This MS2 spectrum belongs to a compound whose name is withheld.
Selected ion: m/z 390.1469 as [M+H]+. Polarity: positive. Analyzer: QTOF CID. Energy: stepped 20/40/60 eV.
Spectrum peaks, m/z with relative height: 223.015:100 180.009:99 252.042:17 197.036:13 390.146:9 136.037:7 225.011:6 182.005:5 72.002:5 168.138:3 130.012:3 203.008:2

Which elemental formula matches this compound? C17H22F3N3O2S. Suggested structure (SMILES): Cc1csc(C(NC(=O)N2CC3(CCOCC3)C2C2CC2)C(F)(F)F)n1.
